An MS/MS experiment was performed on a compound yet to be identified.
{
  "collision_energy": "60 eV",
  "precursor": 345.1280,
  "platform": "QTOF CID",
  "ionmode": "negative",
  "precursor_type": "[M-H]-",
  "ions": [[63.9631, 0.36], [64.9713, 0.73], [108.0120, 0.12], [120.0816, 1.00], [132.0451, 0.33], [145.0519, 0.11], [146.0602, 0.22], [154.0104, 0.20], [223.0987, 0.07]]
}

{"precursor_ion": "C18H21N2O3S-", "formula": "C18H22N2O3S", "name": "2-[4-(ethylsulfamoyl)phenyl]-N-methyl-N-(4-methylphenyl)acetamide", "smiles": "CCNS(=O)(=O)c1ccc(CC(=O)N(C)c2ccc(C)cc2)cc1"}
